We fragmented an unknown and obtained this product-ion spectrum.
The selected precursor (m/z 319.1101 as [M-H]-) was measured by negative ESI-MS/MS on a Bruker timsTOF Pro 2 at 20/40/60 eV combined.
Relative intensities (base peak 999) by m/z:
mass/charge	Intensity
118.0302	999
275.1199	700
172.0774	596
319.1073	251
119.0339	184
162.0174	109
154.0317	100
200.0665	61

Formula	C16H17FN2O4
Smiles	CCc1noc(CC)c1CC(=O)Nc1cc(C(=O)O)ccc1F
